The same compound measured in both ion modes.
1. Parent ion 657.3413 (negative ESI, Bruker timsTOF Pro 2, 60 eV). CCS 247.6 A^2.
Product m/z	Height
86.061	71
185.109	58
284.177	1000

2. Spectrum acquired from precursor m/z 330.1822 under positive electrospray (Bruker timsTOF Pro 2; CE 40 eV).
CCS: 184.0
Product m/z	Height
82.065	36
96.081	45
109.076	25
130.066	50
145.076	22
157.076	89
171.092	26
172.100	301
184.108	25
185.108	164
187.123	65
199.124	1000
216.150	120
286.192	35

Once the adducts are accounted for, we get 329.1743 from 657.3413 as [2M-H]-; 329.1749 from 330.1822 as [M+H]+.
FORMULA: C18H23N3O3
FRAGMENTS: from the [M+H]+ precursor, 216.150 C13H18N3+; 199.124 C13H15N2+; 185.108 C12H13N2+; 172.100 C11H12N2+; 157.076 C10H9N2+
SMILES: CC(C)c1nn(-c2ccccc2)cc1CNC(=O)C(C)(C)C(=O)O
NAME: 2,2-dimethyl-2-({[1-phenyl-3-(propan-2-yl)-1H-pyrazol-4-yl]methyl}carbamoyl)acetic acid
